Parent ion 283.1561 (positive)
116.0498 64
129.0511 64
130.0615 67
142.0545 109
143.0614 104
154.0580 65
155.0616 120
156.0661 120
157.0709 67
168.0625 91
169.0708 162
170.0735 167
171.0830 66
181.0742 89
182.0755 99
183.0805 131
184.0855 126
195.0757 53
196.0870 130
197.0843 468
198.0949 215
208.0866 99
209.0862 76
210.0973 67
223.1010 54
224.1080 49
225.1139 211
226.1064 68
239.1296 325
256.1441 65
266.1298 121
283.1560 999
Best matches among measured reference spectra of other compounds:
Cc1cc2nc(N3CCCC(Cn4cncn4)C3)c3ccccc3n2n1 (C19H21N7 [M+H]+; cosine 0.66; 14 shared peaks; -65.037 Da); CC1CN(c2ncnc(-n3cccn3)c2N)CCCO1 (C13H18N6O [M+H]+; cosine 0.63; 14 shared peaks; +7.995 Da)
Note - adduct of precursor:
[M+H]+
Top-ranked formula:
C16H18N4O
Annotate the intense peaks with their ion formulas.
239.1296 C14H15N4+, 225.1139 C13H13N4+, 197.0843 C11H9N4+, 196.0870 C12H10N3+, 170.0735 C10H8N3+
Top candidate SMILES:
CC1CN(c2cccc(-n3cccn3)c2C#N)CCCO1
Which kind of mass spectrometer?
Bruker timsTOF Pro 2
CE:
20/40/60 eV combined
Collision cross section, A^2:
166.5
